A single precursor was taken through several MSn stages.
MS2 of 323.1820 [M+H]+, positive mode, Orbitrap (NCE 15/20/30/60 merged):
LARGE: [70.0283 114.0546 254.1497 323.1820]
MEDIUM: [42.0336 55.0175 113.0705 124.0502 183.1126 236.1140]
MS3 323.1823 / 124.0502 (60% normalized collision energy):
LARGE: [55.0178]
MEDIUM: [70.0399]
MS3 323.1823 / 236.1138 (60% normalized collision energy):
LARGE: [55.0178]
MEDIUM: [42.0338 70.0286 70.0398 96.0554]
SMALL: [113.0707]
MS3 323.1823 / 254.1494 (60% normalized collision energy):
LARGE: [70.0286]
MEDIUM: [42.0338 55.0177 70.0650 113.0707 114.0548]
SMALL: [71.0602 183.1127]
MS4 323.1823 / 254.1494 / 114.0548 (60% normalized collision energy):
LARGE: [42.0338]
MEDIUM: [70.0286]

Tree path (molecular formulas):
C14H23N6O3+, minus C9H17N3O2 gives C5H6N3O+
C14H23N6O3+, minus C4H9NO gives C10H14N5O2+
C14H23N6O3+, minus C2H3N3 gives C12H20N3O3+, minus C7H12N2O gives C5H8NO2+
1. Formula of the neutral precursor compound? C14H22N6O3
2. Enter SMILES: O=C(CCn1cncn1)N1CCN(C(=O)N2CCOCC2)CC1
